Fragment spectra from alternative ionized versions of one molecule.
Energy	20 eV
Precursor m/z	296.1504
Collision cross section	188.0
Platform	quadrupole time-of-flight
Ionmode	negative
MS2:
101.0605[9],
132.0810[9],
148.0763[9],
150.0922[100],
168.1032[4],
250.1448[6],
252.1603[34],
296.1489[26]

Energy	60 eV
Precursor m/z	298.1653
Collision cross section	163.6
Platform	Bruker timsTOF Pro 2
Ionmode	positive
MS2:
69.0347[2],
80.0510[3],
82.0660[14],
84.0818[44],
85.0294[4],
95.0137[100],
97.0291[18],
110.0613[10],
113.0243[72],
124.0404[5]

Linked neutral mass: 297.1577 from 296.1504 as [M-H]-, 297.1580 from 298.1653 as [M+H]+
What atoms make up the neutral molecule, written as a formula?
C15H23NO5
Q: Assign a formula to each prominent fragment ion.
from the [M-H]- precursor, 252.1603 C14H22NO3-; 150.0922 C9H12NO-; 148.0763 C9H10NO-; 132.0810 C9H10N-; 101.0605 C5H9O2-
Predicted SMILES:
O=C(O)C1(C(=O)N2CCC(OCC3CCCO3)CC2)CC1
Best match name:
1-{4-[(oxolan-2-yl)methoxy]piperidine-1-carbonyl}cyclopropane-1-carboxylic acid
